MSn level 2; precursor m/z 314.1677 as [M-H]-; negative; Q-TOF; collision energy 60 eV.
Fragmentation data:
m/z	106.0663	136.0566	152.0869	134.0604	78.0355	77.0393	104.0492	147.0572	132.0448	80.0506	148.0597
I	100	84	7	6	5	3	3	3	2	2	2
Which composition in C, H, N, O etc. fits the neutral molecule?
C18H22FN3O
Structural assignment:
CN(C)Cc1ccc(CNC(=O)c2[nH]ccc2C2CC2)cc1F
Compound:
3-cyclopropyl-N-({4-[(dimethylamino)methyl]-3-fluorophenyl}methyl)-1H-pyrrole-2-carboxamide
